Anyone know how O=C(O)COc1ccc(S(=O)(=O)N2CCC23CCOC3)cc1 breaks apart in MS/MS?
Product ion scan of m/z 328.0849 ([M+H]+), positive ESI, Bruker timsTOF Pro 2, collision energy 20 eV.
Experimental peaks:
m/z	relative abundance
96.082	0.11
114.092	0.06
151.040	0.03
167.035	0.06
179.046	0.09
215.001	1.00
328.085	0.91
CCS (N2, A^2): 167.9
